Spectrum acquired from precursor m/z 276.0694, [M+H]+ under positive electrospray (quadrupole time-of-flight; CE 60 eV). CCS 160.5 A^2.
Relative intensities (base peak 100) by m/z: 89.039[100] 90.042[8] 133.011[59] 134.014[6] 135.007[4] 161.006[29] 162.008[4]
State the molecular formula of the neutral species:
C14H13NO3S
SMILES:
O=C(O)C1CCN(C(=O)c2cc3ccccc3s2)C1
